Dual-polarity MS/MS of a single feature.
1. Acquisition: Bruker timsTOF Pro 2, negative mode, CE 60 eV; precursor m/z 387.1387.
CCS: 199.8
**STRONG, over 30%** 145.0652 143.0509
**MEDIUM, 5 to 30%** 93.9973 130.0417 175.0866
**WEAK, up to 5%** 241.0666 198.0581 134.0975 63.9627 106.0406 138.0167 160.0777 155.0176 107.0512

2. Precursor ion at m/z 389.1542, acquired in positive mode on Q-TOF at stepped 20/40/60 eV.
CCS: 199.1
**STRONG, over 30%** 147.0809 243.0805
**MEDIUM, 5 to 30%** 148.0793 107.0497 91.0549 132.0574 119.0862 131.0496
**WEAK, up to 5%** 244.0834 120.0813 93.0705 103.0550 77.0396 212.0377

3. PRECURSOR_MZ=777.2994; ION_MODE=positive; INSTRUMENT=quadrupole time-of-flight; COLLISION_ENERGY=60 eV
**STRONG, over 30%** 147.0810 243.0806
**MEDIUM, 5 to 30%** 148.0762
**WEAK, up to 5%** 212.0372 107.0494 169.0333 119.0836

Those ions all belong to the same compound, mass 388.1460 from 387.1387 as [M-H]-, 388.1469 from 389.1542 as [M+H]+, 388.1461 from 777.2994 as [2M+H]+.
Which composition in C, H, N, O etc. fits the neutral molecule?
C20H24N2O4S
For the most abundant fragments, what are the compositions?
from the [M+H]+ precursor, 147.0809 C10H11O+; 132.0574 C9H8O+; 119.0862 C9H11+; 107.0497 C7H7O+; 91.0549 C7H7+
Proposed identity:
N-(5-hydroxy-1,2,3,4-tetrahydronaphthalen-1-yl)-3,4-dimethyl-5-(methylsulfamoyl)benzamide
Structure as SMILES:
CNS(=O)(=O)c1cc(C(=O)NC2CCCc3c(O)cccc32)cc(C)c1C
